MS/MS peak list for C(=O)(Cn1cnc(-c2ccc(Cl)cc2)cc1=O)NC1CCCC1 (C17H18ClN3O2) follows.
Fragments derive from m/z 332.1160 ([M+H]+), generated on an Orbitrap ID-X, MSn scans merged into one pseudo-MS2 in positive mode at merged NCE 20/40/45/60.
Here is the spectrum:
large (over 30%): 332.116 207.032
medium (5 to 30%): 180.021 137.015 55.018 162.994 162.010 102.046 138.010 163.039 237.043 84.080 247.027 58.028 126.091 98.096 107.013
small (up to 5%): 71.024 117.057 70.029
